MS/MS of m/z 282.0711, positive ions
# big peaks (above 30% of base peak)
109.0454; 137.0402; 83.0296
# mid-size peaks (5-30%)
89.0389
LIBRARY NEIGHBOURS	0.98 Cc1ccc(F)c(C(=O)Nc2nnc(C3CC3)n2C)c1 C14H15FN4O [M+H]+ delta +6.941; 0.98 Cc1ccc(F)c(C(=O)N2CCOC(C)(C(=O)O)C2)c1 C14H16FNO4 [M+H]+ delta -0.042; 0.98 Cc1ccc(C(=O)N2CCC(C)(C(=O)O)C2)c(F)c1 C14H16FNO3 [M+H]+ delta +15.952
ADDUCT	[M+H]+
NEUTRAL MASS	281.0634
FORMULA	C12H12FN3O2S
PRECURSOR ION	C12H13FN3O2S+
GROUPS	amide; methoxy; benzene ring; aryl fluoride
SMILES	COCc1nsc(NC(=O)c2cc(C)ccc2F)n1
NAME	2-fluoro-N-[3-(methoxymethyl)-1,2,4-thiadiazol-5-yl]-5-methylbenzamide
INSTRUMENT	Bruker timsTOF Pro 2
COLLISION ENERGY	60 eV
CCS	157.7
